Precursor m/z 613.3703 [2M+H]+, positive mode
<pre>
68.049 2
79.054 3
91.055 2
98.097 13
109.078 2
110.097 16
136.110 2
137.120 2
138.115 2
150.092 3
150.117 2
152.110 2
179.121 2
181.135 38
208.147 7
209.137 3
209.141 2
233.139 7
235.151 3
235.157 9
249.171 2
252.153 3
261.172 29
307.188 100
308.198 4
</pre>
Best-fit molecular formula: C14H22N6O2
Formula, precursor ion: C28H45N12O4+
Fragmentation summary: 181.135 C10H17N2O+; 110.097 C7H12N+; 98.097 C6H12N+
Top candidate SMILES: CCc1noc(CNC2CCCCC2n2cc(CO)nn2)n1
So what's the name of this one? {1-[(1R,2S)-2-{[(3-ethyl-1,2,4-oxadiazol-5-yl)methyl]amino}cyclohexyl]-1H-1,2,3-triazol-4-yl}methanol
Which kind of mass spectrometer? Bruker timsTOF Pro 2
Energy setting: 20/40/60 eV combined
Collision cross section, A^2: 241.7
